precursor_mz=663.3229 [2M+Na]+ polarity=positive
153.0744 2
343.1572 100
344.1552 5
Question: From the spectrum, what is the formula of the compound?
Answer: C16H24N4OS
Question: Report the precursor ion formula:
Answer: C32H48N8NaO2S2+
Question: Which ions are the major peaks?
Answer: 343.1572 C16H24N4NaOS+
Question: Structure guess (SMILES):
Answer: Cn1cnnc1C1CN(Cc2ccc(C(C)(C)C)s2)CCO1
Question: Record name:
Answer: 4-[(5-tert-butylthiophen-2-yl)methyl]-2-(4-methyl-4H-1,2,4-triazol-3-yl)morpholine
Question: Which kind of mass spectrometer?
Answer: Bruker timsTOF Pro 2
Question: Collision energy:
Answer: 60 eV
Question: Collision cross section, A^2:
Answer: 240.5
